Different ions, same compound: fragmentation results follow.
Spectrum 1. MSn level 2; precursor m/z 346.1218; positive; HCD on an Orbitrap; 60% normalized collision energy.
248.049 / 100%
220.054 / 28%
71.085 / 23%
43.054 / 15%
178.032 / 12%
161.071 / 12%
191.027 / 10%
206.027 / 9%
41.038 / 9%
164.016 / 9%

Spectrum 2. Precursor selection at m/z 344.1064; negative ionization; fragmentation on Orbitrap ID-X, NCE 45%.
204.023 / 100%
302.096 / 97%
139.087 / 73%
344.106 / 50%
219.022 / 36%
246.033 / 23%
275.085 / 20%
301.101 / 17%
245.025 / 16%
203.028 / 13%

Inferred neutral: 345.1145 from 346.1218 as [M+H]+, 345.1137 from 344.1064 as [M-H]-
Suggest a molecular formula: C17H19N3O3S
Can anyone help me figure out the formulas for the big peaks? from the [M+H]+ precursor, 248.049 C11H10N3O2S+; 220.054 C10H10N3OS+; 178.032 C9H8NOS+; 71.085 C5H11+; 43.054 C3H7+
Inferred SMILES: CCC(CC)C(=O)Nc1nc(-c2ccc3c(c2)NC(=O)CO3)cs1
